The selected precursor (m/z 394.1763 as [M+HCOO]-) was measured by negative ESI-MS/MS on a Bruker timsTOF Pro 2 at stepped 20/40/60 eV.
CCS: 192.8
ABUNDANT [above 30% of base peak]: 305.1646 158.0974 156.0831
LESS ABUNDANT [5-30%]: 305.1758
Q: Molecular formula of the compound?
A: C21H23N3O2
Q: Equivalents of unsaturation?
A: 12
Q: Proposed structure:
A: Cn1cc(CCC(=O)NC(C)(C(N)=O)c2ccccc2)c2ccccc21
